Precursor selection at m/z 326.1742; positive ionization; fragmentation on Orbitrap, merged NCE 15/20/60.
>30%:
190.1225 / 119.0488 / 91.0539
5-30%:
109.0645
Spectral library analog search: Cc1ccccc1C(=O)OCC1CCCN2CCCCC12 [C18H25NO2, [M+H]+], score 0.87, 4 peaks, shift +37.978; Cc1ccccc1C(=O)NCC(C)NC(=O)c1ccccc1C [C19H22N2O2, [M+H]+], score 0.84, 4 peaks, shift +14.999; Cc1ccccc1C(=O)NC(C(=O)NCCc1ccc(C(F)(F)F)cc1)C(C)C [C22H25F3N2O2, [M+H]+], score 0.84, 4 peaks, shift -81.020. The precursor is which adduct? [M+H]+. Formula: C20H23NO3. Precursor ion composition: C20H24NO3+. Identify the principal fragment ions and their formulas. 190.1225 C12H16NO+, 119.0488 C8H7O+, 91.0539 C7H7+. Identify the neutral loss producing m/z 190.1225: C8H8O2. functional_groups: ester, amide, benzene ring. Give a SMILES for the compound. CCC(COC(=O)c1ccccc1C)NC(=O)c1ccccc1C.
